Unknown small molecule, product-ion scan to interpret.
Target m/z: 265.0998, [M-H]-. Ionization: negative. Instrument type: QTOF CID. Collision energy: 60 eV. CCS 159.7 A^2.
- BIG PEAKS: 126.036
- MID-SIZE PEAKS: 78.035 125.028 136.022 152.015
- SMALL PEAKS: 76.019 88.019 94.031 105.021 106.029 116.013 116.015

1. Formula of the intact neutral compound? C13H15FN2O3
2. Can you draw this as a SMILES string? CC1CC(=O)NC(C(=O)Nc2cccc(F)c2O)C1
